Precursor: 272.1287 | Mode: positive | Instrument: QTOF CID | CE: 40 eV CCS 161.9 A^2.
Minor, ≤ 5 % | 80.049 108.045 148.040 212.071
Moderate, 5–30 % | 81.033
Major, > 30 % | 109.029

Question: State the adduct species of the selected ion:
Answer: [M+H]+
Question: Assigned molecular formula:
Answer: C16H17NO3
Question: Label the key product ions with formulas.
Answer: 109.029 C6H5O2+, 81.033 C5H5O+
Question: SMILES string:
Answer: Cc1cc(C(=O)Nc2ccccc2OCC2CC2)co1
